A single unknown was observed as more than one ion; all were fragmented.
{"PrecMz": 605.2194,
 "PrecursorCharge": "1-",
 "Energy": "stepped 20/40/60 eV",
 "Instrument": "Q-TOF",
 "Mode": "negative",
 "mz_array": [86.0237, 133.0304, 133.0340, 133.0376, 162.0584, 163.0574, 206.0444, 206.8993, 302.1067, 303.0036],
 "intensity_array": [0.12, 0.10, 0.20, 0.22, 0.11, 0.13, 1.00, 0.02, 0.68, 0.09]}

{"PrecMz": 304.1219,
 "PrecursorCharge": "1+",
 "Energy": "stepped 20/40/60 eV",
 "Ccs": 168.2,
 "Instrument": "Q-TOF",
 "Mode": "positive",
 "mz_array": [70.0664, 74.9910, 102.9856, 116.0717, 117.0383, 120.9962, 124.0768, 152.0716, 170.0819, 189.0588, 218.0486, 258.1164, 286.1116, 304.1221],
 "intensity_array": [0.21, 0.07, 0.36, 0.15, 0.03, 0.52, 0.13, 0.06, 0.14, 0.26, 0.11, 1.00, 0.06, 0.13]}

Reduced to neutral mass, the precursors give 303.1133 from 605.2194 as [2M-H]-; 303.1146 from 304.1219 as [M+H]+.
1. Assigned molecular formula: C13H21NO5S
2. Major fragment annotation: from the [M+H]+ precursor, 258.1164 C12H20NO3S+; 189.0588 C8H13O3S+; 120.9962 C3H5O3S+; 102.9856 C3H3O2S+; 70.0664 C4H8N+
3. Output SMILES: O=C(O)C1CCCN1C(=O)CCS(=O)(=O)C1CCCC1
